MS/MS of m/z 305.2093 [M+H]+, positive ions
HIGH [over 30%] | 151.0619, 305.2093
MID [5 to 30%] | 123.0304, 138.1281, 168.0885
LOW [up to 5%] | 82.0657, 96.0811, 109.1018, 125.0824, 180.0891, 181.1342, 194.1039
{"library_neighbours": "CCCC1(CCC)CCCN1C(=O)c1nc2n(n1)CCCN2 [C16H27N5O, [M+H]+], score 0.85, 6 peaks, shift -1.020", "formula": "C15H24N6O", "smiles": "C1C(C)N(C(=O)c2nc3n(n2)CCCN3)CC12CCNCC2", "instrument": "Bruker timsTOF Pro 2", "collision_energy": "20/40/60 eV combined", "ccs": "174.3"}
